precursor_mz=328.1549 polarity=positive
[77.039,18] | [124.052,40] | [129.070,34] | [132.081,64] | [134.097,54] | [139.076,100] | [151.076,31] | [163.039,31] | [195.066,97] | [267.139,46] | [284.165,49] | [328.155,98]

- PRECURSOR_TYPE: [M+H]+
- Formula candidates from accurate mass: C19H21NO4 (+1.7 ppm), C20H17N5 (-2.4 ppm), C10H20F3N7S (+7.1 ppm); 39 CHNOPSFCl formulas within 10 ppm
- Chemical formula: C19H21NO4
- Annotate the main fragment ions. 284.165 C18H22NO2+, 267.139 C18H19O2+, 195.066 C10H11O4+, 139.076 C8H11O2+, 134.097 C9H12N+, 132.081 C9H10N+, 129.070 C10H9+, 124.052 C7H8O2+
- Best-matching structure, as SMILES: O(C)c1cc(OC)cc(C(C(=O)O)N2CCc3ccccc3C2)c1
- Instrument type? Bruker timsTOF Pro 2
- Energy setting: 20/40/60 eV combined
- Collision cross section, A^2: 180.2
